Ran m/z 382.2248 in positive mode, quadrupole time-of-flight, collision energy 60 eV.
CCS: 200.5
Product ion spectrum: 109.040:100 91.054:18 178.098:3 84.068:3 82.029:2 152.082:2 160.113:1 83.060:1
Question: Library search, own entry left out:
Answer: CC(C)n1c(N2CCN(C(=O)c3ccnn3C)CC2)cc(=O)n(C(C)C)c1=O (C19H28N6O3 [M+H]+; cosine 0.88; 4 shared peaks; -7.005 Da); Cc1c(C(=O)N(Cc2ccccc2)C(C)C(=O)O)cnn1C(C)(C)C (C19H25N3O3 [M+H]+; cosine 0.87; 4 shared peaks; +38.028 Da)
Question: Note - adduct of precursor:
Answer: [M+H]+
Question: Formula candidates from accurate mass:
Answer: C21H27N5O2 (+2.8 ppm), C18H31N5O2S (-6.1 ppm), C14H32N5O5P (+9.0 ppm), C21H32FNO2S (+9.8 ppm); 36 CHNOPSFCl formulas within 10 ppm
Question: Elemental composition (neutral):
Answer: C21H27N5O2
Question: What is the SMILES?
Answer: C1(=O)C(N2CCN(C(=O)c3cnn(C)c3)CC2)CCCN1Cc1ccccc1
